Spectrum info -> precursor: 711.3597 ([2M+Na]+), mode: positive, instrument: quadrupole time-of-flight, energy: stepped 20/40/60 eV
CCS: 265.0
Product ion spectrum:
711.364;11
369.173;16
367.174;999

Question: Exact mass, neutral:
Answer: 344.1848
Question: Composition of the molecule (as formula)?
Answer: C18H24N4O3
Question: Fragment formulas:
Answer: 367.174 C18H24N4NaO3+
Question: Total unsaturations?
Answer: 9
